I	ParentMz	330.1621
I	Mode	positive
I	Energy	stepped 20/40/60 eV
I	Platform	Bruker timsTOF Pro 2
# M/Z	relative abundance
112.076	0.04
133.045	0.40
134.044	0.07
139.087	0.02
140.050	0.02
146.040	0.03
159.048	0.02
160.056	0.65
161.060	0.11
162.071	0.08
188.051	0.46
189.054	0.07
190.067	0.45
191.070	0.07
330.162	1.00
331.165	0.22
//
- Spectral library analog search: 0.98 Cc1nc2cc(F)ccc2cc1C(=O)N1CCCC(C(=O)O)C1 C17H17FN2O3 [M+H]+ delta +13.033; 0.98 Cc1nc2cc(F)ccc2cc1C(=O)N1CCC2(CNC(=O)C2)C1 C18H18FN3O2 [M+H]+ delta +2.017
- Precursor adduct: [M+H]+
- Formulas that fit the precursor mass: C15H21F2N3O3 (-0.8 ppm), C9H22F2N7O2P (+2.3 ppm), C18H20FN3O2 (+2.6 ppm), C14H26ClF2NO3 (-6.4 ppm), C13H23N5O3S (+8.1 ppm); 42 CHNOPSFCl formulas within 10 ppm
- Provide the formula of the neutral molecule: C18H20FN3O2
- Note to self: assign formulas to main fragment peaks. 190.067 C11H9FNO+, 188.051 C11H7FNO+, 162.071 C10H9FN+, 160.056 C10H7FN+, 146.040 C9H5FN+, 112.076 C6H10NO+
- Give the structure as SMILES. Cc1nc2cc(F)ccc2cc1C(=O)N1CC2OCCN(C)C2C1
